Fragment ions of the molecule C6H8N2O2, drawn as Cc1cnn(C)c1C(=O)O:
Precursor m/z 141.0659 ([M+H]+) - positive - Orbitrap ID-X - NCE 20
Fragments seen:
Mass	RA [%]	ion
141.065	100	C6H9N2O2+
123.055	5	C6H7N2O+
97.076	79	C5H9N2+
70.065	4
56.049	18
